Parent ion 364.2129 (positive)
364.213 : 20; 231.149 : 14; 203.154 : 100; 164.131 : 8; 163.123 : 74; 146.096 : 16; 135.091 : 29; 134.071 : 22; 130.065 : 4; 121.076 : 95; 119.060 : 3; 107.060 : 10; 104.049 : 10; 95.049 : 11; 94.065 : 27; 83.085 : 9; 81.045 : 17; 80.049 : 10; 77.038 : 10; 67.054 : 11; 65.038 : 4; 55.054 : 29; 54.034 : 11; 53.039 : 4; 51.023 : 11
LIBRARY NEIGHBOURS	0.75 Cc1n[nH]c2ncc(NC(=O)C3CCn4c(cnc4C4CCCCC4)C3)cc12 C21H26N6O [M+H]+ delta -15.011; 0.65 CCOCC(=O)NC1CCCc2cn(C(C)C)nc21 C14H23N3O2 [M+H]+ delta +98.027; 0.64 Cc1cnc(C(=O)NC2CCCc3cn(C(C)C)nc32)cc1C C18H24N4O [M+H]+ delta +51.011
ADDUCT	[M+H]+
NEUTRAL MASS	363.2059
CANDIDATE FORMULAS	C21H25N5O (-0.8 ppm), C15H30ClF4N3 (-2.2 ppm), C16H25F4N5 (+2.8 ppm), C10H28ClF2N9O (-4.7 ppm); 15 CHNOPSFCl formulas within 5 ppm
FORMULA	C21H25N5O
SMILES	O=C(Nc1ccc2[nH]ncc2c1)C1CCn2c(cnc2C2CCCCC2)C1
INSTRUMENT	Orbitrap ID-X, MSn scans merged into one pseudo-MS2
COLLISION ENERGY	stepped or merged NCE 20/40/60
